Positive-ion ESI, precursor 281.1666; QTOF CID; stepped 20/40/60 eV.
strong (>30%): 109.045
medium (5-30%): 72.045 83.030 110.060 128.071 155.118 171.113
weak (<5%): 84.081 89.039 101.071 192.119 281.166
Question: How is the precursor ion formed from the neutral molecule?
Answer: [M+H]+
Question: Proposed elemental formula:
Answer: C15H21FN2O2
Question: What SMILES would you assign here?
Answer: CN(C)C(=O)N1CCC(OCc2ccc(F)cc2)CC1
